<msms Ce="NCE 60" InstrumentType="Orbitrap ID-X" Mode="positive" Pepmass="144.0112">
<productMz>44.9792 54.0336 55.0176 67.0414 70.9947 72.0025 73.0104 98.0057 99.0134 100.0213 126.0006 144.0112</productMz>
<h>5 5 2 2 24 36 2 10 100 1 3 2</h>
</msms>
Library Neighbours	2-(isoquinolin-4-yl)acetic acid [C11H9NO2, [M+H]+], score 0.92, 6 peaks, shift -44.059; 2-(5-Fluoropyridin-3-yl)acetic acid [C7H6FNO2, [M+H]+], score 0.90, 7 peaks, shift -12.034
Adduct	[M+H]+
Candidate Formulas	C5H5NO2S (-1.2 ppm)
Formula	C5H5NO2S
Fragments	126.0006 C5H4NOS+; 99.0134 C4H5NS+; 98.0057 C4H4NS+
Smiles	O=C(O)Cc1cncs1
Name	2-(Thiazol-5-yl)acetic acid
